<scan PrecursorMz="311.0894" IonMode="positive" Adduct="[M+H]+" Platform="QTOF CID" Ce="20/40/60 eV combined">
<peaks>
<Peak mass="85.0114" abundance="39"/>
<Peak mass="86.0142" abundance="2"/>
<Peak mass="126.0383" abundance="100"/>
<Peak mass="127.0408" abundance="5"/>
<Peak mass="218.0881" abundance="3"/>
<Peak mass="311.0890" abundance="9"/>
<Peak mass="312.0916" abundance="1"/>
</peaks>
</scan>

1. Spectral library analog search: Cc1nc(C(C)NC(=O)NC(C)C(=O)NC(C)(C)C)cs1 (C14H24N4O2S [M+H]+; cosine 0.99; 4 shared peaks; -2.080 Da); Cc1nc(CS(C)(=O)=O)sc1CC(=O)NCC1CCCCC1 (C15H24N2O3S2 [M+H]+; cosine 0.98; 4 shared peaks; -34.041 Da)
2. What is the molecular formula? C14H18N2O2S2
3. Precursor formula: C14H19N2O2S2+
4. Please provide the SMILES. C(C)S(=O)(=O)c1ccccc1NCc1nc(C)sc1C
